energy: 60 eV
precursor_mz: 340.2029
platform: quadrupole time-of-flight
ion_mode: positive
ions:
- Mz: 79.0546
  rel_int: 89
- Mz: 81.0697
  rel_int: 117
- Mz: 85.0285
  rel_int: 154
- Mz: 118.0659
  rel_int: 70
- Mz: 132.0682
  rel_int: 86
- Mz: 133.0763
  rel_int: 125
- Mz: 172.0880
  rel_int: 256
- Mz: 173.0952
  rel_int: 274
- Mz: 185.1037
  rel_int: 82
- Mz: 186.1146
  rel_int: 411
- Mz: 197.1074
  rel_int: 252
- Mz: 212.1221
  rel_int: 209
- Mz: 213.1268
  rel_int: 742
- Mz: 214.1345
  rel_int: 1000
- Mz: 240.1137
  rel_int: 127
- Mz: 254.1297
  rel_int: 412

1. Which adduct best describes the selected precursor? [M+H]+
2. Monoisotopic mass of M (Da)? 339.1947
3. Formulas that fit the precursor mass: C13H25N9S (+0.8 ppm), C20H25N3O2 (+2.8 ppm), C15H26ClN7 (+5.3 ppm); 29 CHNOPSFCl formulas within 10 ppm
4. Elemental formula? C20H25N3O2
5. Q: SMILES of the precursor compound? O=C(CCC1CCCO1)Nc1cccc(-c2cn3c(n2)CCCC3)c1
